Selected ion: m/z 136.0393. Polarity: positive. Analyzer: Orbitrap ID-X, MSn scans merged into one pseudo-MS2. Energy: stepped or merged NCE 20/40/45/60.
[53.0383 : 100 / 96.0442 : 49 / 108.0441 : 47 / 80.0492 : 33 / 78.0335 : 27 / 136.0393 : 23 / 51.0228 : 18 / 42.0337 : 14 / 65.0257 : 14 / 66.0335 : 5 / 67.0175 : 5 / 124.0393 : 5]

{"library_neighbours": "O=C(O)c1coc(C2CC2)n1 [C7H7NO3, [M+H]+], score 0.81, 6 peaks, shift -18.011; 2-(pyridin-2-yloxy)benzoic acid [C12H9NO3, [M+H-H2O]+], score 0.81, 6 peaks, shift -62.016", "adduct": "[M+H-H2O]+", "formula": "C7H7NO3", "fragments": "124.0393 C6H6NO2+, 108.0441 C6H6NO+, 96.0442 C5H6NO+, 80.0492 C5H6N+, 78.0335 C5H4N+, 66.0335 C4H4N+, 65.0257 C4H3N+", "neutral_losses": "CO (carbon monoxide) to 108.0441", "smiles": "Cn1cccc(C(=O)O)c1=O"}
